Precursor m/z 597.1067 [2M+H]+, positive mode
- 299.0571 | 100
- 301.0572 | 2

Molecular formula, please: C12H9F3N4S
Annotate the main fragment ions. 299.0571 C12H10F3N4S+
MS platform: Bruker timsTOF Pro 2
Collision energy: 20 eV
Collision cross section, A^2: 209.8
